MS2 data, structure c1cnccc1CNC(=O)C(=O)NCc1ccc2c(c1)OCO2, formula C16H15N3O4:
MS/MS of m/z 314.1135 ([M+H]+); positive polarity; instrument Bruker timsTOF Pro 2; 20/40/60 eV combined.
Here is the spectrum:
<mzs>77.0389 93.0576 107.0606 108.0681 134.0479 135.0518 179.0693 314.1141</mzs>
<intensities>62 265 73 43 53 999 57 624</intensities>
<assignment>"C6H5+" "C6H7N+" "C6H7N2+" "C6H8N2+" "C7H6N2O+" "" "" "C16H16N3O4+"</assignment>
Ion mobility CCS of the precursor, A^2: 187.3
